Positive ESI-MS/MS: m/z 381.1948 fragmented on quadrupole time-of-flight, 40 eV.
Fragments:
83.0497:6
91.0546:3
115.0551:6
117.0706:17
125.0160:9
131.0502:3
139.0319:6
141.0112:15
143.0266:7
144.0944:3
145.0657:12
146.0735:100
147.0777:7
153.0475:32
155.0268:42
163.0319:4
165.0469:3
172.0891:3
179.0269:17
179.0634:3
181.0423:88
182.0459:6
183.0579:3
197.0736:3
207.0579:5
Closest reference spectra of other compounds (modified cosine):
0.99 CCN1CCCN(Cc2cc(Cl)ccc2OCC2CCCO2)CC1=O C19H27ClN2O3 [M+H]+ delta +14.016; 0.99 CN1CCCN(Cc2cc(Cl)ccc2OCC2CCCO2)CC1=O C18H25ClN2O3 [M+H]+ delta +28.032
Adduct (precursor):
[M+H]+
Exact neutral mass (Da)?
380.1867
Suggest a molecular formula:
C20H29ClN2O3
Can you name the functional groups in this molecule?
amide; secondary amine; benzene ring; aryl chloride
Enter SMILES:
O=C(CNCc1cc(Cl)ccc1OCC1CCCO1)NC1CCCCC1
